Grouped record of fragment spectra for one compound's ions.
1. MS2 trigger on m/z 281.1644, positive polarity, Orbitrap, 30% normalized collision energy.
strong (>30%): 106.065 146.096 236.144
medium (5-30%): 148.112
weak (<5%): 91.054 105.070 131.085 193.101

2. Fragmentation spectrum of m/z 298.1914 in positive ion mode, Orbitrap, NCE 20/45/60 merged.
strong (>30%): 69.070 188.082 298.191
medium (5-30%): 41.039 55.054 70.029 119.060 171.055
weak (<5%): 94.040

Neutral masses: 280.1571 from 281.1644 as [M+H]+; 280.1576 from 298.1914 as [M+NH4]+.
formula	C18H20N2O
fragments	from the [M+H]+ precursor, 236.144 C17H18N+, 148.112 C10H14N+, 146.096 C10H12N+, 106.065 C7H8N+, 91.054 C7H7+
smiles	NC(C(=O)N1CCCc2ccccc2C1)c1ccccc1
